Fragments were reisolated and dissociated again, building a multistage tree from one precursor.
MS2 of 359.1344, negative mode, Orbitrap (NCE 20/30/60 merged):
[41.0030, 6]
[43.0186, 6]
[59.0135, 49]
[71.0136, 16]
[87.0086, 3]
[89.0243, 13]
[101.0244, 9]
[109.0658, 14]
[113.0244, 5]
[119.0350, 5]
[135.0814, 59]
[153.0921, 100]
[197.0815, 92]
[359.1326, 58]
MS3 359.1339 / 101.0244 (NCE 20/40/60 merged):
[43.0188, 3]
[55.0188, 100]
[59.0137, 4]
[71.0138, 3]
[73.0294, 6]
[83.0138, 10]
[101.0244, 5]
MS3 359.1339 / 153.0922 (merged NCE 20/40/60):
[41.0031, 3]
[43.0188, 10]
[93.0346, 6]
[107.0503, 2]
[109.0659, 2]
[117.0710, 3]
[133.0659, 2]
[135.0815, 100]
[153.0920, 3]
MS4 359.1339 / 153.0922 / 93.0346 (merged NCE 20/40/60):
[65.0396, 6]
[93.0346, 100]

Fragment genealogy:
C16H23O9-, minus C12H18O6 gives C4H5O3-
C16H23O9-, minus C7H10O7 gives C9H13O2-, minus C3H8O gives C6H5O-
Adduct: [M-H]-
Formula: C16H24O9
Np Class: Terpenoids / Monoterpenoids
Smiles: CC1CCC2C(C(=O)O)=COC(OC3OC(CO)C(O)C(O)C3O)C12
